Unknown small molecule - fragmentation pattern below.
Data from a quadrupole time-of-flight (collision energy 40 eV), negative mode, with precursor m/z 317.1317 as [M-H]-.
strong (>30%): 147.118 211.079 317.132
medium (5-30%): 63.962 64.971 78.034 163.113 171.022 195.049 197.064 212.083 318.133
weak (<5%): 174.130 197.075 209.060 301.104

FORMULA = C17H22N2O2S
RDBE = 8
SMILES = Cc1ccc(C(C)(C)C)cc1S(=O)(=O)NCc1cccnc1
